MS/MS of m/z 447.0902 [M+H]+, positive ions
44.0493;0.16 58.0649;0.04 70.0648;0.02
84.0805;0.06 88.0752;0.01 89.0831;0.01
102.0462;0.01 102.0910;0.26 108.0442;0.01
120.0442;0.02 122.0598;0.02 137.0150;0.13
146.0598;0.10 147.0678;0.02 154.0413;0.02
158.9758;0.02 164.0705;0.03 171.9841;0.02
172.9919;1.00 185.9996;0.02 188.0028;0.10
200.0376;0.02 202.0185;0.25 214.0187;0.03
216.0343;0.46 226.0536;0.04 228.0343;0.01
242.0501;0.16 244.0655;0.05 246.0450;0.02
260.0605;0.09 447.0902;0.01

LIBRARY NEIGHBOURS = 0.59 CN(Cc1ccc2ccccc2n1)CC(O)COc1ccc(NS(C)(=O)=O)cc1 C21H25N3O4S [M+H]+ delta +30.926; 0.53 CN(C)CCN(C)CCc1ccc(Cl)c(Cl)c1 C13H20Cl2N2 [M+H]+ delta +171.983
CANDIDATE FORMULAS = C19H24Cl2N2O4S (-1.0 ppm), C25H18O6S (+1.2 ppm), C14H22F3N4O3PS2 (+1.4 ppm), C18H22Cl2FN4O2P (-2.7 ppm); 187 CHNOPSFCl formulas within 5 ppm
FORMULA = C19H24Cl2N2O4S
FRAGMENTS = 216.0343 C10H12Cl2N+, 172.9919 C8H7Cl2+, 102.0910 C5H12NO+
RDBE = 8
SMILES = CN(CCc1ccc(Cl)c(Cl)c1)CC(O)COc1ccc(NS(C)(=O)=O)cc1
INSTRUMENT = Orbitrap ID-X
COLLISION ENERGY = NCE 45%
